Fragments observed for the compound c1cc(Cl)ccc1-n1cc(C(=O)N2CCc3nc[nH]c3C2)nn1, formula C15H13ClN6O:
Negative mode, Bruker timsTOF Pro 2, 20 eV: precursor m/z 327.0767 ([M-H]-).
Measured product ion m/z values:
ms2 = [(120.057, 1.000, "C6H6N3-"), (146.073, 0.045, "C8H8N3-"), (148.052, 0.030, "C7H6N3O-"), (150.011, 0.047), (178.006, 0.272), (193.018, 0.048), (221.024, 0.116, "C9H6ClN4O-"), (299.071, 0.198)]
CCS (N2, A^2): 185.3
